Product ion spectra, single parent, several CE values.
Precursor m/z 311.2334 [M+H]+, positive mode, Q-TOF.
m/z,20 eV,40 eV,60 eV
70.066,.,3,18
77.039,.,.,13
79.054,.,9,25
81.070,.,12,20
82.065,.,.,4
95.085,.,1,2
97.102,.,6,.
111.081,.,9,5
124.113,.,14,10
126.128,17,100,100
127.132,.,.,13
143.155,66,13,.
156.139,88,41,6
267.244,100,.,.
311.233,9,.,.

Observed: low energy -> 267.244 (C16H31N2O+) base peak; high energy -> 126.128 (C8H16N+) base peak.
Q: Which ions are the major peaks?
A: 267.244 C16H31N2O+, 156.139 C9H18NO+, 143.155 C8H19N2+, 126.128 C8H16N+, 124.113 C8H14N+, 81.070 C6H9+, 79.054 C6H7+, 70.066 C4H8N+
Q: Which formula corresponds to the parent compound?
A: C17H30N2O3
Q: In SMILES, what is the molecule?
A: CC(NC(=O)C1(C(=O)O)CCCCCC1)C1CCN(C)CC1
